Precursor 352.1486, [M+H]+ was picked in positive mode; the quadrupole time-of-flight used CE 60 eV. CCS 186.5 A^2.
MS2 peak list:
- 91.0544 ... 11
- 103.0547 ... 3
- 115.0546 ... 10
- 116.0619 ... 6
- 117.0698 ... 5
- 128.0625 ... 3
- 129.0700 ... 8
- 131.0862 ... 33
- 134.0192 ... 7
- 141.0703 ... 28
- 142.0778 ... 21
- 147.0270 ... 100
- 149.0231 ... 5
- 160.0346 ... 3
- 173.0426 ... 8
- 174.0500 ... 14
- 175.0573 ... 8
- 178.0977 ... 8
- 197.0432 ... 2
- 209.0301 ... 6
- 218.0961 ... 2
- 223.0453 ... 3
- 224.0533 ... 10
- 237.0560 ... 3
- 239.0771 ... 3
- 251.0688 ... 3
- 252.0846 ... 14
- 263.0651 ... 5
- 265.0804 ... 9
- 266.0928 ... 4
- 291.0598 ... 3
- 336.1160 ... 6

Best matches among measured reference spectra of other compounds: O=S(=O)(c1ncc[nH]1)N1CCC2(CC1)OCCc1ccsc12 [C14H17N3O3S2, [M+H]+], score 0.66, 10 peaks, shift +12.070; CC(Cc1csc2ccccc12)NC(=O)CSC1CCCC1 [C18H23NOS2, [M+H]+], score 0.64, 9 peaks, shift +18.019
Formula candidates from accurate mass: C20H21N3OS (+2.3 ppm), C16H21N3O6 (-4.9 ppm), C12H20ClF2N7O (+7.8 ppm), C10H16F3N9O2 (+9.7 ppm); 63 CHNOPSFCl formulas within 10 ppm
Deduce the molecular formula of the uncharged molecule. C20H21N3OS
Diagnostic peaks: 91.0544 = benzyl/tropylium
Detected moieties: benzene ring, thiazole
Report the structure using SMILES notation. CCc1n[nH]c(=O)c(-c2nc(-c3ccc4c(c3)CCC4)cs2)c1CC
